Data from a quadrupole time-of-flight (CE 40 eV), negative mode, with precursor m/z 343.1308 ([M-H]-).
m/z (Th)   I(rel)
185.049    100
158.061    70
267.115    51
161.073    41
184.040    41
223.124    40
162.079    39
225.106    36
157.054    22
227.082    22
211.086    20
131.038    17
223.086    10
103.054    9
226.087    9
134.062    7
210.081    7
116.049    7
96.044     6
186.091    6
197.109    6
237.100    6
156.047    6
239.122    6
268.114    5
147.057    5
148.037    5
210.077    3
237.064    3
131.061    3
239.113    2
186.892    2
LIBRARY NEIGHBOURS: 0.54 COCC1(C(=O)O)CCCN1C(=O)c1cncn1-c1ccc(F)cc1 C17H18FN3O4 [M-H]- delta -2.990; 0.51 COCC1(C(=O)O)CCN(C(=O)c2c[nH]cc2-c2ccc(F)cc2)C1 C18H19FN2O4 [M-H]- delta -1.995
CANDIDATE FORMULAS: C15H21FN2O6 (-0.8 ppm), C18H20N2O5 (+2.5 ppm), C10H24N4O7S (+4.4 ppm), C11H25N2O8P (+9.4 ppm), C22H20N2S (+9.8 ppm); 68 CHNOPSFCl formulas within 10 ppm
FORMULA: C18H20N2O5
PRECURSOR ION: C18H19N2O5-
FRAGMENTS: 267.115 C16H15N2O2-; 227.082 C13H11N2O2-; 225.106 C14H13N2O-; 223.124 C15H15N2-; 185.049 C11H7NO2-; 184.040 C11H6NO2-; 158.061 C10H8NO-; 157.054 C10H7NO-
SMILES: COCC1(C(=O)O)CCCN1C(=O)c1nc(C)oc1-c1ccccc1
